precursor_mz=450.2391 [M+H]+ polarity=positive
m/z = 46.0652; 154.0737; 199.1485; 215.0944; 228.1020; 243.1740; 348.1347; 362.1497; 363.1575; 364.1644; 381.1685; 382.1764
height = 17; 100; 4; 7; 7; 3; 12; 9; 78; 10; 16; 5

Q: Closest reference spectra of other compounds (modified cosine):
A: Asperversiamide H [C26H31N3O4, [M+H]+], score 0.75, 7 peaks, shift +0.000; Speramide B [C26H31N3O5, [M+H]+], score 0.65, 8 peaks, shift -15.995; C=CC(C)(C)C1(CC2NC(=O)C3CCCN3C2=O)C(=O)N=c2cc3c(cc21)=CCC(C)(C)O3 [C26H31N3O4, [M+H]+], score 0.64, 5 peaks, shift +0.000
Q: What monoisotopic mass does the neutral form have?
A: 449.2315
Q: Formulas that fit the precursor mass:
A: C16H35ClF3N7S (+0.7 ppm), C26H31N3O4 (+0.8 ppm), C20H37Cl2N5O2 (-1.4 ppm), C29H30F3N (-2.7 ppm), C25H36ClNO4 (-3.3 ppm); 60 CHNOPSFCl formulas within 5 ppm
Q: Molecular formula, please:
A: C26H31N3O4
Q: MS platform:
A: Orbitrap ID-X
Q: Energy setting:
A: NCE 30
